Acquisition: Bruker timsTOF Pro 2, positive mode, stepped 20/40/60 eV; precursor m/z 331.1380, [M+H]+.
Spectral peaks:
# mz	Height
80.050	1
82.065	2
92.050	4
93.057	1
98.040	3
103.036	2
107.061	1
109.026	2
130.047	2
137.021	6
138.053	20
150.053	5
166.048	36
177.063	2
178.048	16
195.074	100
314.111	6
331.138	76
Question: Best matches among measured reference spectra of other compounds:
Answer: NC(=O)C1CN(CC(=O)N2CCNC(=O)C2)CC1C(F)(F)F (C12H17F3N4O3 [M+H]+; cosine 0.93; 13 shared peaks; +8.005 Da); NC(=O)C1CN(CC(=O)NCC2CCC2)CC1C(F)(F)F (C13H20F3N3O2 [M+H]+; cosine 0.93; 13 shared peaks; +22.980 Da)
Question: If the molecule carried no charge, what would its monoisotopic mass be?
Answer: 330.1304
Question: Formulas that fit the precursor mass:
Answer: C14H17F3N4O2 (+1.1 ppm), C16H23FO4S (+1.9 ppm), C15H22O8 (-2.3 ppm), C10H24FN4O3PS (+5.0 ppm), C12H23FO9 (-5.7 ppm); 60 CHNOPSFCl formulas within 10 ppm
Question: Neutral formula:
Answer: C14H17F3N4O2
Question: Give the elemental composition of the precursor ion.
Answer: C14H18F3N4O2+
Question: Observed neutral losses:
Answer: H3N (ammonia) to 314.111
Question: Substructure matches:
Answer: amide, tertiary amine, pyridine, pyrrolidine, trifluoromethyl
Question: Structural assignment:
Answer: NC(=O)C1CN(CC(=O)NCc2cccnc2)CC1C(F)(F)F
